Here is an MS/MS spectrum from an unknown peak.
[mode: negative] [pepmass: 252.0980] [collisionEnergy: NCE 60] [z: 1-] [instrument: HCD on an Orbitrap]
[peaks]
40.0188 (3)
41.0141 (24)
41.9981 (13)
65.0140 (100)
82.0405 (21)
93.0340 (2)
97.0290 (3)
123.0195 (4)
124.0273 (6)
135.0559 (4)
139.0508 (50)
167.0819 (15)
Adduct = [M-H]-
Diagnostic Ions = 41.9981 = cyanate
Formula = C11H15N3O4
Rdbe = 6
Groups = carboxylic acid; amide; methoxy; pyrazole
Smiles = C1CCC1(CC(=O)Nc1cc(C(=O)O)[nH]n1)OC
